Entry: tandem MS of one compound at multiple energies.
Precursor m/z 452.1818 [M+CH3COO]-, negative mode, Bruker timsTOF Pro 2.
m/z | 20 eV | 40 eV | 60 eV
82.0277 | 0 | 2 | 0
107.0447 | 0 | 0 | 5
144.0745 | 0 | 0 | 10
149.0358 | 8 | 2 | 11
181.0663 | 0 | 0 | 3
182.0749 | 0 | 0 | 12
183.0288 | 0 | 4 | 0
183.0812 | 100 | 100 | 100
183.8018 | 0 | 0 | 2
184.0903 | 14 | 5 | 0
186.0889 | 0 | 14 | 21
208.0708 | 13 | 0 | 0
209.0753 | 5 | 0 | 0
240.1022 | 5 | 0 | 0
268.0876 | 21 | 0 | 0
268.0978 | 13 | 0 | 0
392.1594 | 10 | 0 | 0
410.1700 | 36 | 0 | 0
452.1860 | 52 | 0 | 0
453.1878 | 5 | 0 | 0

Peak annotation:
208.0708 C9H10N3O3-, 186.0889 C7H12N3O3-, 183.0812 C13H11O-, 149.0358 C7H5N2O2-
Which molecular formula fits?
C22H23N3O4
Structure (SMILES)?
Cc1nnc(C2CC(O)CN2C(=O)COc2ccccc2Cc2ccccc2)o1
